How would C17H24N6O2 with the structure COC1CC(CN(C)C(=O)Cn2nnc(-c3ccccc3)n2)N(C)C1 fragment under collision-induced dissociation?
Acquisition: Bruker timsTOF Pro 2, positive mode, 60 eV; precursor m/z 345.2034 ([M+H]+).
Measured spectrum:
- large: 82.065 [C5H8N+]; 94.065 [C6H8N+]
- medium: 67.042 [C4H5N+]; 80.049 [C5H6N+]; 81.057 [C5H7N+]; 84.081 [C5H10N+]; 96.081 [C6H10N+]; 114.092 [C6H12NO+]; 128.108 [C7H14NO+]
- small: 68.049 [C4H6N+]; 77.039 [C6H5+]; 79.055 [C6H7+]; 83.060 [C4H7N2+]; 85.065 [C5H9O+]; 93.057 [C6H7N+]; 100.076 [C5H10NO+]; 104.050; 105.034; 113.084
